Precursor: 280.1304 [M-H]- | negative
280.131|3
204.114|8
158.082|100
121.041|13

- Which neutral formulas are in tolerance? C13H19N3O4 (+0.4 ppm), C13H25ClFNS (-1.2 ppm), C16H18F3N (-5.2 ppm), C12H24ClNO4 (-6.1 ppm), C11H16FN7O (-8.4 ppm); 17 CHNOPSFCl formulas within 10 ppm
- Top-ranked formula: C13H19N3O4
- What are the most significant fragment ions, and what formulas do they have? 204.114 C11H14N3O-, 158.082 C7H12NO3-, 121.041 C6H5N2O-
- Connectivity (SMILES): C(C(=O)N1CCCC1(COC)C(=O)O)c1ccnn1C
- Instrument: Bruker timsTOF Pro 2
- Which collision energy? 20 eV
- Collision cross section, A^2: 246.6
